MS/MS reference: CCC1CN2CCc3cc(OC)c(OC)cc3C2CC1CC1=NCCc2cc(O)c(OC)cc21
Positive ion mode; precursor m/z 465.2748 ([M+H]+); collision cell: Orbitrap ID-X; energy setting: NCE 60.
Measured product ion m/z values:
mz	RelativeIntensity	Annotation
55.0540	6	C4H7+
165.0909	13	C10H13O2+
190.0861	13	C11H12NO2+
192.1018	17	C11H14NO2+
205.1099	16	C12H15NO2+
228.1021	10	C14H14NO2+
228.1387	8	C15H18NO+
242.1176	30	C15H16NO2+
243.1253	13	C15H17NO2+
244.1330	6	C15H18NO2+
256.1331	31	C16H18NO2+
257.1411	17	C16H19NO2+
258.1490	16	C16H20NO2+
270.1490	7	C17H20NO2+
272.1647	100	C17H22NO2+
274.1806	25	C17H24NO2+
